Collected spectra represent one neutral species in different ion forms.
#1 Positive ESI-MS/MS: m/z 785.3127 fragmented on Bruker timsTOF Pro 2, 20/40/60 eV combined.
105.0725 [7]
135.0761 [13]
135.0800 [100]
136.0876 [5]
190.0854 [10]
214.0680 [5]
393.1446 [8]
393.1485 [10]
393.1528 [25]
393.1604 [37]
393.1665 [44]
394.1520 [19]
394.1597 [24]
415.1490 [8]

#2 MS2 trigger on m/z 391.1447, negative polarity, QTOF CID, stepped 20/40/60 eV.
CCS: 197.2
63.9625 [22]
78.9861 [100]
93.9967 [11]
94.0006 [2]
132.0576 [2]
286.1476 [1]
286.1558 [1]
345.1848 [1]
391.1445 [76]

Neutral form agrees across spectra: 392.1527 from 785.3127 as [2M+H]+, 392.1520 from 391.1447 as [M-H]-.
{"formula": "C18H24N4O4S", "fragments": "from the [2M+H]+ precursor, 190.0854 C11H12NO2+; 136.0876 C7H10N3+; 135.0800 C9H11O+", "smiles": "COc1ccc(C)cc1CNC(=O)C1c2cnn(C)c2CCN1S(C)(=O)=O"}
